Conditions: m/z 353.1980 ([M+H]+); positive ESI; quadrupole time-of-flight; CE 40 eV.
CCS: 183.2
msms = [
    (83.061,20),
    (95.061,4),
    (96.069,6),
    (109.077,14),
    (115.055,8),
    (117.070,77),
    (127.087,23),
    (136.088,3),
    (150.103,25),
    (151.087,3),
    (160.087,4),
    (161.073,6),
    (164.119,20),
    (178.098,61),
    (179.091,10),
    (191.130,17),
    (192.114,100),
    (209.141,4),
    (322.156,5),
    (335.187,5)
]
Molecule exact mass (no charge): 352.1899
Precursor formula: C20H25N4O2+
Top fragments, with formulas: 192.114 C10H14N3O+, 178.098 C9H12N3O+, 150.103 C8H12N3+, 127.087 C6H11N2O+, 117.070 C9H9+
What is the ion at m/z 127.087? C6H11N2O+
Single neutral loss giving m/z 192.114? C10H11NO
Neutral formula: C20H24N4O2
What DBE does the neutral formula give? 11
Q: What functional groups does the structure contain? amide; lactam; benzene ring; imidazole
Propose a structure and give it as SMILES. CN1C(=O)CCC(NC(=O)C2Cc3ccccc3C2)C1c1nccn1C
